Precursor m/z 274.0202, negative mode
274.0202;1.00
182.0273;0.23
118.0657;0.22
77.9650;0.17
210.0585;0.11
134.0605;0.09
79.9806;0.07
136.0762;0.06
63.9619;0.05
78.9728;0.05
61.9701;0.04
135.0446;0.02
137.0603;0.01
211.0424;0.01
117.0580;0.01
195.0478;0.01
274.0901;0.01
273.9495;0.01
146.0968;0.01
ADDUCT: [M-H]-
FORMULA: C10H13NO4S2
SMILES: Cc1cc2c(cc1S(N)(=O)=O)S(=O)(=O)CCC2
NAME: meticrane
INSTRUMENT: Orbitrap ID-X
COLLISION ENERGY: NCE 20/45/60 merged
